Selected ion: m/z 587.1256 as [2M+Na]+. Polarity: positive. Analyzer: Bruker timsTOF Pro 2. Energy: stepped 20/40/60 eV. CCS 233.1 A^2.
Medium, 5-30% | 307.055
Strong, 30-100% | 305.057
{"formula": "C12H14N2O4S", "precursor_ion": "C24H28N4NaO8S2+"}
